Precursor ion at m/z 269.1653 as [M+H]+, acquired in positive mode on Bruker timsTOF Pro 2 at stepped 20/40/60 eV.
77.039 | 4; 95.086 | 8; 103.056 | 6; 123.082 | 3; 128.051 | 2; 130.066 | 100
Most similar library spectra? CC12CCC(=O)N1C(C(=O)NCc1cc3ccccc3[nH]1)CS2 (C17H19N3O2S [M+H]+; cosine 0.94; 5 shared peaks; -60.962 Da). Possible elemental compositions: C17H20N2O (+1.7 ppm), C15H25O2P (-4.4 ppm), C12H20F4N2 (+6.6 ppm); 14 CHNOPSFCl formulas within 10 ppm. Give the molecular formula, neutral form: C17H20N2O. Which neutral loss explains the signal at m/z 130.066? C8H13NO. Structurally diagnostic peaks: 77.039 = phenyl. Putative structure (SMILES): O=C(NCc1cc2ccccc2[nH]1)C1CC2CCC1C2.
